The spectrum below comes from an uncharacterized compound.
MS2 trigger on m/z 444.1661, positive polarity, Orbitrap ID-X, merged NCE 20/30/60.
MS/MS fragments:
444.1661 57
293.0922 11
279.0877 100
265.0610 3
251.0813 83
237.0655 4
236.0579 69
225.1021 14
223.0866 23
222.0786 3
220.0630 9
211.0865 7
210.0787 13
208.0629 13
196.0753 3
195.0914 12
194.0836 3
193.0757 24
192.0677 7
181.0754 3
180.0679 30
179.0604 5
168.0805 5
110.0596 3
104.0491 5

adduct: [M+H]+
neutral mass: 443.1594
precursor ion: C24H22N5O4+
formula: C24H21N5O4
rdbe: 17
groups: ester, amide, methoxy, benzene ring, pyridine
smiles: CCOC(=O)c1cccc(NC(=O)c2nnn(-c3ccccc3OC)c2-c2ccccn2)c1
